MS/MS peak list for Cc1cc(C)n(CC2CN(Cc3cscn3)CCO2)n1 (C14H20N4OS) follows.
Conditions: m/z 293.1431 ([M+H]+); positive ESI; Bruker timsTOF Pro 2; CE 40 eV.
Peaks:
m/z, intensità
70.995, 0.06
97.076, 0.04
98.006, 0.72
99.068, 0.06
109.076, 0.10
126.037, 0.02
135.092, 0.43
141.048, 0.15
153.103, 1.00
197.074, 0.09
293.143, 0.06
